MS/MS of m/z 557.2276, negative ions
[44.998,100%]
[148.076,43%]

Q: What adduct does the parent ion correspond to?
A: [M+HCOO]-
Q: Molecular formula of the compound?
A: C29H31F3N2O3
Q: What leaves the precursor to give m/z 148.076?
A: C21H22F3NO4
Q: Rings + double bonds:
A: 14
Q: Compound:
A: Almorexant
Q: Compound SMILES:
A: c1ccccc1C(C(=O)NC)N1CCc2cc(OC)c(OC)cc2C1CCc1ccc(C(F)(F)F)cc1
Q: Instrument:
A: Orbitrap ID-X
Q: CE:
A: 20% (normalized)
